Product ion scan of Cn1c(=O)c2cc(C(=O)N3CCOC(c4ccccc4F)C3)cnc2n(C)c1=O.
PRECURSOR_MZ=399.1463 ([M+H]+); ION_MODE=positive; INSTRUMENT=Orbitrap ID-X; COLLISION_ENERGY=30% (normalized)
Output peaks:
(218.0561 100);(164.0870 11);(262.0822 11);(180.0819 4);(220.0722 3);(399.1438 3);(312.1148 3);(208.0767 3)
